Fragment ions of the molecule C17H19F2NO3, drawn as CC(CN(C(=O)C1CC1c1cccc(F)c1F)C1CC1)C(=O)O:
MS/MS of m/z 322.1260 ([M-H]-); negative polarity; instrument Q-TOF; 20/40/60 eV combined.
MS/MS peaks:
93.014	3	C6H2F-
113.020	5	C6H3F2-
113.040	2	C9H5-
127.037	5	C7H5F2-
133.045	16	C9H6F-
199.043	2
216.084	6
236.089	100
322.125	24	C17H18F2NO3-
Collision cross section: 247.9
